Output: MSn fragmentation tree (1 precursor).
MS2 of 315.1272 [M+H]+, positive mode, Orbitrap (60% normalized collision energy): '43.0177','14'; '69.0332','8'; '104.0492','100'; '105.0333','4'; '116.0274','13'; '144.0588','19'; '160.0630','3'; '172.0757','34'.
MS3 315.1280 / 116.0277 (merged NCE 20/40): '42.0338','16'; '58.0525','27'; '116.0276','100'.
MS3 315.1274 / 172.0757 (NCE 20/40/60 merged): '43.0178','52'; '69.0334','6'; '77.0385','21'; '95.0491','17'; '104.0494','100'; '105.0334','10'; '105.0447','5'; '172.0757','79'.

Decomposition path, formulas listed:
C16H19N4OS+, minus C13H13NO gives C3H6N3S+
C16H19N4OS+, minus C5H9N3S gives C11H10NO+
Question: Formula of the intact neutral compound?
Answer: C16H18N4OS
Question: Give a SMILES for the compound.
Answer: CCn1c(C)nnc1SCc1nc(-c2ccccc2)oc1C
